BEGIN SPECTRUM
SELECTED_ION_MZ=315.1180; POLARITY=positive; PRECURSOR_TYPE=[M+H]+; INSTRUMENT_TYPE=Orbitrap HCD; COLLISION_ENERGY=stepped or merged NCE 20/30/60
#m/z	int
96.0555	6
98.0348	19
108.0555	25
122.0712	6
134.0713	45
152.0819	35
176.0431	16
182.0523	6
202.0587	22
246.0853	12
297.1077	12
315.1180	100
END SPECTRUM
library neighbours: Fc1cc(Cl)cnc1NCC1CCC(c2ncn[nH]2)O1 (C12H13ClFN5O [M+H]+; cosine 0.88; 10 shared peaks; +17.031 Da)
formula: C12H13F3N6O
neutral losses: H2O (water) to 297.1077
smiles: FC(F)(F)c1ccnc(NCC2CCC(c3ncn[nH]3)O2)n1
